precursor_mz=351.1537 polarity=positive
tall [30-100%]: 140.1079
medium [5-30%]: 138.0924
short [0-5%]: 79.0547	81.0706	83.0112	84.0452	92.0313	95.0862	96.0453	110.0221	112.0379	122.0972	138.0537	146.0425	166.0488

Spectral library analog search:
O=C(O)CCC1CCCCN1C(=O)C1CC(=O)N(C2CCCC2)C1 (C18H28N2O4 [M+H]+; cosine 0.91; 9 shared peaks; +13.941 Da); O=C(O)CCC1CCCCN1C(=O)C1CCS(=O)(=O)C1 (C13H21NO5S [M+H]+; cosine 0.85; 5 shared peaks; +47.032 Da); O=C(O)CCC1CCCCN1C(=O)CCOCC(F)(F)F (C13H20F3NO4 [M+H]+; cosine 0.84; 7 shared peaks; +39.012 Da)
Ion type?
[M+H]+
Candidate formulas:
C15H21F3N2O4 (+3.1 ppm), C16H22F4N2S (+7.0 ppm), C12H21F2N6O2P (+9.3 ppm), C15H27FN2O2S2 (-9.6 ppm); 71 CHNOPSFCl formulas within 10 ppm
Formula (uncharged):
C15H21F3N2O4
Precursor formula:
C15H22F3N2O4+
Assign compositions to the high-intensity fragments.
140.1079 C8H14NO+; 110.0221 C3H3F3N+; 84.0452 C4H6NO+
Connectivity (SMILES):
O=C(O)CCC1CCCCN1C(=O)C1CC(=O)N(CC(F)(F)F)C1
Instrument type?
Bruker timsTOF Pro 2
Energy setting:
60 eV
Collision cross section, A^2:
175.0
